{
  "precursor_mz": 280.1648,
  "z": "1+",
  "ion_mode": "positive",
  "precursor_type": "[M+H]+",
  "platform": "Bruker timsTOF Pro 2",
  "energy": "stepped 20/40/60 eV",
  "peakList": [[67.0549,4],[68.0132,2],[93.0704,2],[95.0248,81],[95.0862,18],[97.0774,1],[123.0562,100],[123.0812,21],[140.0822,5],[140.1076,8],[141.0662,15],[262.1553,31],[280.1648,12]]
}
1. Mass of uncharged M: 279.1583
2. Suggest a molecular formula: C14H21N3O3
3. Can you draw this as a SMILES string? CCn1cc(C(=O)NC2CCCCCC2C(=O)O)cn1
